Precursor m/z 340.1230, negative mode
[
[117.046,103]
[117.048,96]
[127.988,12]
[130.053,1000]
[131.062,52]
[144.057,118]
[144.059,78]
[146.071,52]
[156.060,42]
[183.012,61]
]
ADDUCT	[M-H]-
NEUTRAL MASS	341.1295
FORMULA	C19H20ClN3O
PRECURSOR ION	C19H19ClN3O-
FRAGMENTS	144.057 C8H6N3-, 130.053 C8H6N2-, 117.046 C7H5N2-
GROUPS	alcohol, tertiary amine, benzene ring, pyrrolidine, pyrazole, aryl chloride
SMILES	OCC1CN(Cc2ccc3cn[nH]c3c2)CC1c1ccc(Cl)cc1
INSTRUMENT	Bruker timsTOF Pro 2
COLLISION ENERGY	60 eV
CCS	186.5
